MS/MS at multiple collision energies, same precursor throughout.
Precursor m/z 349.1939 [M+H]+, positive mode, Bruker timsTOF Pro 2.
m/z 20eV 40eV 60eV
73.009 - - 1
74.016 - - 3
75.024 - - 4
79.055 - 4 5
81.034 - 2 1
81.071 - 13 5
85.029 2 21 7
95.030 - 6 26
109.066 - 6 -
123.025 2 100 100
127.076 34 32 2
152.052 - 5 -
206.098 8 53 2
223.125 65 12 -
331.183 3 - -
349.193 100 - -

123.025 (C7H4FO+) becomes the base peak at high energy, while 349.193 (C19H26FN2O3+) holds that role at low energy.
{"fragments": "223.125 C12H16FN2O+; 206.098 C12H13FNO+; 127.076 C7H11O2+; 123.025 C7H4FO+; 95.030 C6H4F+; 85.029 C4H5O2+; 81.071 C6H9+", "formula": "C19H25FN2O3", "smiles": "O=C(CCC1CCCO1)NC1CCN(C(=O)c2ccccc2F)CC1"}
